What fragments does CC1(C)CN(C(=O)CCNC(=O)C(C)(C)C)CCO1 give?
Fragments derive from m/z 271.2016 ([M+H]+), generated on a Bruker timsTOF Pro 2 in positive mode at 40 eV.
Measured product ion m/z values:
**STRONG (30-100%)** 170.118 / 116.108
**MEDIUM (5-30%)** 156.102 / 114.092 / 102.092 / 99.045 / 98.097 / 85.065 / 142.087 / 152.107
**WEAK (0-5%)** 142.124
Collision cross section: 167.6
